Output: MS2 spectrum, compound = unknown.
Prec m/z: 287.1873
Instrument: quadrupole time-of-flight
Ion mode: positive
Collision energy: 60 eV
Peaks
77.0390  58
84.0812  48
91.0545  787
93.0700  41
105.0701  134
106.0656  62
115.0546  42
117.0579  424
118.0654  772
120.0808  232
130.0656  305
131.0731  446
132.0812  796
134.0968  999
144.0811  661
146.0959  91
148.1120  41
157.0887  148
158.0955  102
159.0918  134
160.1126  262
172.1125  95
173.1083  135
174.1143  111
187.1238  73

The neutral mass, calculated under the [M+H]+ assumption, is 287.1873 - 1.0073 = 286.1800 Da.
How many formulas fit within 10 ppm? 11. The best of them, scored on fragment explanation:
C13H23FN4O2 -1.7 ppm, 51%
C16H22N4O +2.3 ppm, 97%
C9H19FN10 +7.7 ppm, 94%
Result: C16H22N4O explains the most MS/MS signal at +2.3 ppm, RDBE 8.
Interpretation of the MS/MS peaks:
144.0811 C10H10N+, loss of C6H13N3O
134.0968 C9H12N+, loss of C7H11N3O
132.0812 C9H10N+, loss of C7H13N3O
118.0654 C8H8N+, loss of C8H15N3O
91.0545 C7H7+, loss of C9H16N4O; benzyl/tropylium
Conclusion: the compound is C1C(CC)N(Cc2nnc(C)o2)Cc2ccccc2N1C, formula C16H22N4O.
